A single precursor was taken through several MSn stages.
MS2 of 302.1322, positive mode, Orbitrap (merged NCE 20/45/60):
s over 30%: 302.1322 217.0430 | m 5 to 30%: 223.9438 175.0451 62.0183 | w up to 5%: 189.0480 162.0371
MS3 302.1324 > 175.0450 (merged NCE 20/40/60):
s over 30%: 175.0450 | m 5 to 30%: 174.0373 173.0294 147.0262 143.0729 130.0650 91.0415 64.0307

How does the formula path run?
C16H20N3OS+ -(C6H11N2O)-> C10H9NS+
{"adduct": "[M+H]+", "formula": "C16H19N3OS", "smiles": "c1cnc(-c2ccsc2)cc1CNC(=O)NC1CCCC1"}
